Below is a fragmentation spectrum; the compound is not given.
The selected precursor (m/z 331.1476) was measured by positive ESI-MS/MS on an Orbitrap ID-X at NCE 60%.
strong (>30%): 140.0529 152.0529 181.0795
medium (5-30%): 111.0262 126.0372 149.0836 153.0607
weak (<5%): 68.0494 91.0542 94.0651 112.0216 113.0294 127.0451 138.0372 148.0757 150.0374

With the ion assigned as [M+H]+, the free molecule has mass 331.1476 - 1.0073 = 330.1403.
Accurate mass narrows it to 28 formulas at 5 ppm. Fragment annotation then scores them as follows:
C18H22N2O2S +0.4 ppm, 100%
C11H22N8S2 -1.7 ppm, 96%
C13H23ClN6S +3.0 ppm, 96%
C15H23FN2O3S -3.1 ppm, 100%
Fragment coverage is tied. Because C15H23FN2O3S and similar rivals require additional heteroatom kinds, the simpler C18H22N2O2S is chosen (+0.4 ppm; RDBE 9).
Peak-by-peak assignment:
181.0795 C9H13N2S+, loss of C9H10O2
153.0607 C8H11NS+, loss of C10H12NO2
152.0529 C8H10NS+, loss of C10H13NO2
149.0836 C9H11NO+, loss of C9H12NOS
148.0757 C9H10NO+, loss of C9H13NOS
140.0529 C7H10NS+, loss of C11H13NO2
138.0372 C7H8NS+, loss of C11H15NO2
126.0372 C6H8NS+, loss of C12H15NO2
111.0262 C6H7S+, loss of C12H16N2O2
Fragment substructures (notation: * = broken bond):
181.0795 *N(C)C1CCCc2nc(C)sc21
153.0607 *C1CCCc2nc(C)sc21
152.0529 *C1CCCc2nc(C)sc21
140.0529 *CCCc1nc(C)sc1*
Match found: C18H22N2O2S / N(C)(C(=O)COc1cccc(C)c1)C1CCCc2nc(C)sc21
